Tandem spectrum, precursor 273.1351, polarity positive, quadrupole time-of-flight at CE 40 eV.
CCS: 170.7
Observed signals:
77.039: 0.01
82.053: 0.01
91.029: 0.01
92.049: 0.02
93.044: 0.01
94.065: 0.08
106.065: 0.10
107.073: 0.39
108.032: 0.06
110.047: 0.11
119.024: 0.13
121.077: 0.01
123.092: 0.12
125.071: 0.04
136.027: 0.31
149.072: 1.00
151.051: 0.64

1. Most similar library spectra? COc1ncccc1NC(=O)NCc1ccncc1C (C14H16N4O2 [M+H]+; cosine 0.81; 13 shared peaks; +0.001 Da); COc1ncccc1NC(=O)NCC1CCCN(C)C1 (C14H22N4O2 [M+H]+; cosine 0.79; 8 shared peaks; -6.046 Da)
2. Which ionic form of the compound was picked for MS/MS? [M+H]+
3. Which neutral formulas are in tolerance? C6H18ClFN8O (+0.8 ppm), C14H16N4O2 (+1.8 ppm), C11H22F2O3S (+7.5 ppm), C7H21FN6S2 (+9.2 ppm); 20 CHNOPSFCl formulas within 10 ppm
4. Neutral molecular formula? C14H16N4O2
5. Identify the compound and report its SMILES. COc1ccc(NC(=O)NCc2ccc(C)nc2)cn1
